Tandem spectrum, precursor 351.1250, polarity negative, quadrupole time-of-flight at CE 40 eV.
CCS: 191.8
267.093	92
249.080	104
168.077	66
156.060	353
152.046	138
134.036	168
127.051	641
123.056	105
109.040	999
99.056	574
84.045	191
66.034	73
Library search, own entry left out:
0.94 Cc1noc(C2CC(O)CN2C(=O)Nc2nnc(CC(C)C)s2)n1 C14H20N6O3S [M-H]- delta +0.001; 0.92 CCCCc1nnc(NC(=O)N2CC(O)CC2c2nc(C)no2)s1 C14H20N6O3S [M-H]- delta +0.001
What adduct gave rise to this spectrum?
[M-H]-
Formulas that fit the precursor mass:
C9H23F3N6OS2 (-1.2 ppm), C14H20N6O3S (+1.5 ppm), C16H21ClF4N2 (-1.9 ppm), C16H21ClN4O3 (+5.8 ppm); 83 CHNOPSFCl formulas within 10 ppm
Assigned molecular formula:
C14H20N6O3S
Write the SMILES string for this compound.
Cc1noc(C2CC(O)CN2C(=O)Nc2nnc(C(C)(C)C)s2)n1
